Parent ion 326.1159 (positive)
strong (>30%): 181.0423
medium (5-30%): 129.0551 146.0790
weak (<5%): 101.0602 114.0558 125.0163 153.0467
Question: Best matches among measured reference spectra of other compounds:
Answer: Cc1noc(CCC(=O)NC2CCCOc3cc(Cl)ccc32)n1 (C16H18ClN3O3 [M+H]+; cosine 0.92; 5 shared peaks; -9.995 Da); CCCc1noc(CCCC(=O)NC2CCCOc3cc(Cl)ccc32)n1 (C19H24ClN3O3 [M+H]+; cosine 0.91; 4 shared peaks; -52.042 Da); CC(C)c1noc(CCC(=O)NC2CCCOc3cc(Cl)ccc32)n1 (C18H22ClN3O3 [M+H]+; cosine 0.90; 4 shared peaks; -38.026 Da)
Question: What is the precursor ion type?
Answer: [M+H]+
Question: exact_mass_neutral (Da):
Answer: 325.1081
Question: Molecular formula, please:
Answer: C16H20ClNO4
Question: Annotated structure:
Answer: COC(=O)CC(C)C(=O)NC1CCCOc2cc(Cl)ccc21
Question: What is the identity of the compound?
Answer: methyl 3-[(8-chloro-2,3,4,5-tetrahydro-1-benzoxepin-5-yl)carbamoyl]-3-methylpropanoate
Question: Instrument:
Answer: Bruker timsTOF Pro 2
Question: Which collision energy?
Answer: 20 eV
Question: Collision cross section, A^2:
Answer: 175.9
